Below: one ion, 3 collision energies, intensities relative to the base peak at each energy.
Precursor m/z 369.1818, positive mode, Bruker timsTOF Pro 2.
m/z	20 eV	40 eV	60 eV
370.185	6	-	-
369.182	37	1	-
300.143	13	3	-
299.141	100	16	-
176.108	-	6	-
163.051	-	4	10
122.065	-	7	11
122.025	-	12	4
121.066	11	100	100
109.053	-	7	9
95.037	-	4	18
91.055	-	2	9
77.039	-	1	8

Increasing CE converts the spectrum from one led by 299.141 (C17H19N2O3+) to one led by 121.066 (C8H9O+).
1. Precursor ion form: [M+H]+
2. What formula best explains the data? C21H24N2O4
3. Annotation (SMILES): c1cc(C(=O)N(Cc2ccc(OC)cc2)C2CC2)cc(OC2CCOC2)n1
